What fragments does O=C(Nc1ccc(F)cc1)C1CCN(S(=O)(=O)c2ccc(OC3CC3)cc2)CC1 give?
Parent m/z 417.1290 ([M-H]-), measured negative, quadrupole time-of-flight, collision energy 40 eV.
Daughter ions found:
# Product m/z	I(rel)	Annotation
386.0669	2
285.1068	2
212.0386	100	C9H10NO3S-
211.0702	2
197.0270	49	C9H9O3S-
107.0383	48
CCS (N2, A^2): 208.7
